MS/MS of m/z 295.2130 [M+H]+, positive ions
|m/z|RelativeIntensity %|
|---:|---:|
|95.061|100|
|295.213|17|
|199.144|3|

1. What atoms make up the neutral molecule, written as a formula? C15H26N4O2
2. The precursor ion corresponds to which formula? C15H27N4O2+
3. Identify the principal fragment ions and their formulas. 95.061 C5H7N2+
4. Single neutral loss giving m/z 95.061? C10H20N2O2
5. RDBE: 5
6. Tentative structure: Cn1cc(CN2CCN(CC3(O)CCOCC3)CC2)cn1
7. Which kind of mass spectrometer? Bruker timsTOF Pro 2
8. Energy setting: 20/40/60 eV combined
9. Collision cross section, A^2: 176.7
